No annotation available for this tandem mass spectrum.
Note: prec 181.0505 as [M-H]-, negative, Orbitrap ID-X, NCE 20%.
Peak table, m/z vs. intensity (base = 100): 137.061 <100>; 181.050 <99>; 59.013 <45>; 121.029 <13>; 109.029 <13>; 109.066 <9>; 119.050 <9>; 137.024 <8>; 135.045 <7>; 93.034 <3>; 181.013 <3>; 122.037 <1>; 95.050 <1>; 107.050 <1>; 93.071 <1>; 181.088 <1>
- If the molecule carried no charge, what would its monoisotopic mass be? 182.0579
- Elemental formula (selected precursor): C9H9O4-
- Which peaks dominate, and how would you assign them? 137.061 C8H9O2-; 121.029 C7H5O2-; 59.013 C2H3O2-
- What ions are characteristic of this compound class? 59.013 = acetate or sugar cross-ring ion
- Elemental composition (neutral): C9H10O4
- Total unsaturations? 5
- Canonical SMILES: c1cc(CCC(=O)O)cc(O)c1O
- Known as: Dihydrocaffeic acid
